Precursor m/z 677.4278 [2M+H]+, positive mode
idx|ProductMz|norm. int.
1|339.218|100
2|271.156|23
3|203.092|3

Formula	C20H26N4O
Fragments	339.218 C20H27N4O+, 271.156 C15H19N4O+
Smiles	Cc1cc(C(=O)N(C2CCCC2)C2CCCC2)ccc1-n1cncn1
Instrument	Bruker timsTOF Pro 2
Collision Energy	40 eV
Ccs	268.9
